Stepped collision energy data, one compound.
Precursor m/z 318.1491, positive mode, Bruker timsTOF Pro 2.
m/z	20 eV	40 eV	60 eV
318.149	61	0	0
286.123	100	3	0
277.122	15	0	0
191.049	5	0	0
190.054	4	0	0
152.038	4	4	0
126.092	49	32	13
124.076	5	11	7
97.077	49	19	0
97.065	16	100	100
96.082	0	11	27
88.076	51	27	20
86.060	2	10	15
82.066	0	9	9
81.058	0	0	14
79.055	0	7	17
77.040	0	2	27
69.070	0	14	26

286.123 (C12H20N3O3S+) rules the low-energy spectrum, and 97.065 (C6H9O+) rules the high-energy one.
{"adduct": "[M+H]+", "fragments": "286.123 C12H20N3O3S+, 277.122 C11H21N2O4S+, 126.092 C7H12NO+, 124.076 C7H10NO+, 97.077 C5H9N2+, 97.065 C6H9O+, 96.082 C6H10N+, 88.076 C4H10NO+", "formula": "C13H23N3O4S", "smiles": "COCCN(CCC#N)S(=O)(=O)N1CCC2(CCOC2)C1"}
